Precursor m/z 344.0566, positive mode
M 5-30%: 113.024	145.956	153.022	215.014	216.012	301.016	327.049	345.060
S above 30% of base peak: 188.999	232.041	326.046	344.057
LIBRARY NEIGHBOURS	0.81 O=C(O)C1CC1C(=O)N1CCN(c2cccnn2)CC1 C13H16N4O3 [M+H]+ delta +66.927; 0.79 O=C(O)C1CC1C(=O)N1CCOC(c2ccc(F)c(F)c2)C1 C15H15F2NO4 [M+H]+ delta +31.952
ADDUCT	[M+H]+
FORMULA	C14H15Cl2N3O3
FRAGMENTS	326.046 C14H14Cl2N3O2+; 301.016 C12H11Cl2N2O3+; 232.041 C9H12Cl2N3+; 188.999 C7H7Cl2N2+; 113.024 C5H5O3+
NEUTRAL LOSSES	H2O (water) to 326.046
SMILES	O=C(O)C1CC1C(=O)N1CCN(c2ncc(Cl)cc2Cl)CC1
INSTRUMENT	Bruker timsTOF Pro 2
COLLISION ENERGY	stepped 20/40/60 eV
CCS	166.6
